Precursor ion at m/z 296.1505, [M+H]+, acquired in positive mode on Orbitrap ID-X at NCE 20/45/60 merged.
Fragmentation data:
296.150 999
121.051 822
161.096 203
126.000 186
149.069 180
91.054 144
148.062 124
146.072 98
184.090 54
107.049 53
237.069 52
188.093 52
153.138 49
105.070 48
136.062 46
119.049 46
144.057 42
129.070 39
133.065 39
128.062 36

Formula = C16H17N5O
Precursor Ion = C16H18N5O+
Fragments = 161.096 C11H13O+; 149.069 C6H7N5+; 148.062 C6H6N5+; 121.051 C5H5N4+; 91.054 C7H7+
Rdbe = 11
Groups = methoxy; benzene ring; pyrrolidine
Smiles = COc1ccc(C2CCCN2c2ccc3nncn3n2)cc1
Name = 2-(4-methoxyphenyl)-1-{[1,2,4]triazolo[4,3-b]pyridazin-6-yl}pyrrolidine
